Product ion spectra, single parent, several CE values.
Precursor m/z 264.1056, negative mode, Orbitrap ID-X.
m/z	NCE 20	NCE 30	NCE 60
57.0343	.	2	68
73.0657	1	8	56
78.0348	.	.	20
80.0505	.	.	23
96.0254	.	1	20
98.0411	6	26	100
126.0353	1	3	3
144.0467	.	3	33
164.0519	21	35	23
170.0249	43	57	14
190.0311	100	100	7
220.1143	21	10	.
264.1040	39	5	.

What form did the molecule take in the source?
[M-H]-
Empirical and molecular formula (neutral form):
C11H17F2NO4
Structure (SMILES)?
CC(C)(C)OC(=O)N1CCC(F)(F)CC1C(=O)O
